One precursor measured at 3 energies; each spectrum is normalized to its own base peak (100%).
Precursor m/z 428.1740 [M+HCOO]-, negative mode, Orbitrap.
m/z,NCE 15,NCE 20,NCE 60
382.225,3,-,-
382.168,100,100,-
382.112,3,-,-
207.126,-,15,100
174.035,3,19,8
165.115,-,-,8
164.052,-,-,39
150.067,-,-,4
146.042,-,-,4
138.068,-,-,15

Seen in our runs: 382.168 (C20H21FN5O2-) tops the low-energy scan, 207.126 (C10H15N4O-) tops the high-energy scan.
1. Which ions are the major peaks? 382.168 C20H21FN5O2-, 207.126 C10H15N4O-, 138.068 C6H8N3O-
2. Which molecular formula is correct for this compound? C20H22FN5O2
3. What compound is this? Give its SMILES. CC(=O)Nc1cn[nH]c1C1CCCN(C(=O)Cc2c[nH]c3cc(F)ccc23)C1
